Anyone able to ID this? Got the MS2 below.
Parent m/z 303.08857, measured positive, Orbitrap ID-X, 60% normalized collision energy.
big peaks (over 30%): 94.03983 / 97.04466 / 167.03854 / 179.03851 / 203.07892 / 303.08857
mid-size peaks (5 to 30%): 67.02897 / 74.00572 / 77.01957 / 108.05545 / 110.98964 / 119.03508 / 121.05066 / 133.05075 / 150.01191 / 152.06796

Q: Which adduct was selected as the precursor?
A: [M+H]+
Q: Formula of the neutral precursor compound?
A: C12H13F3N4S
Q: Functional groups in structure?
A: nitrile, thioether, piperidine, pyrimidine, trifluoromethyl
Q: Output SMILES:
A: CSc1ncc(C#N)c(N2CCC(C(F)(F)F)CC2)n1
